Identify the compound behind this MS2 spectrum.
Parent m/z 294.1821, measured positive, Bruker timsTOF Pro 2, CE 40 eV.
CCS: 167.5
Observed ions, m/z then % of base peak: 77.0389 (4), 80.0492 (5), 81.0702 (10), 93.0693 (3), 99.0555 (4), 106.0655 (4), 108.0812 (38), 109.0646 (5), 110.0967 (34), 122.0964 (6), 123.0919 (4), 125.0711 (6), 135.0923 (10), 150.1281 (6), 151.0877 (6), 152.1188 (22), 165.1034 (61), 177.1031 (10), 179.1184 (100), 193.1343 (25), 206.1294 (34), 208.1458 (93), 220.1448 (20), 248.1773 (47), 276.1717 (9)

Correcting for [M+H]+, the parent compound comes out at 294.1821 - 1.0073 = 293.1748 Da.
Candidates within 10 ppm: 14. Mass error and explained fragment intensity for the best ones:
C15H23N3O3 +3.0 ppm, 99%
C9H24N7O2P +6.5 ppm, 84%
C8H20FN9O2 +8.3 ppm, 88%
C10H21F2N7O -9.4 ppm, 64%
m/z 248.1773 fits C15H23N3O3 (as C14H22N3O+) and rules out C8H20FN9O2.
Formula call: C15H23N3O3 | +3.0 ppm | RDBE 6
Main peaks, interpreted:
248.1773 C14H22N3O+, loss of CH2O2
208.1458 C11H18N3O+, loss of C4H6O2
179.1184 C10H15N2O+, loss of C5H9NO2
165.1034 C9H13N2O+, loss of C6H11NO2
108.0812 C7H10N+, loss of C8H14N2O3
Note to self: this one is CC(C)(O)C(=O)N1CC2CCCC2(c2nnc(CC)o2)C1, C15H23N3O3.
